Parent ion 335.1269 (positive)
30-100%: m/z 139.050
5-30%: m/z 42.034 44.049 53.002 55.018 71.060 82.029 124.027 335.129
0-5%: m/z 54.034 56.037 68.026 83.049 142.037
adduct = [M+H]+
formula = C16H19ClN4O2
fragments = 139.050 C6H7N2O2+, 82.029 C4H4NO+, 71.060 C3H7N2+, 68.026 C4H4O+, 55.018 C3H3O+, 53.002 C3HO+, 44.049 C2H6N+, 42.034 C2H4N+
groups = amide; methoxy; aniline nitrogen; benzene ring; piperazine; pyrazole; aryl chloride
smiles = c1(C(=O)N2CCN(c3ccccc3Cl)CC2)cn(C)nc1OC
instrument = Orbitrap ID-X, MSn scans merged into one pseudo-MS2
collision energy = stepped or merged NCE 20/30/40/60
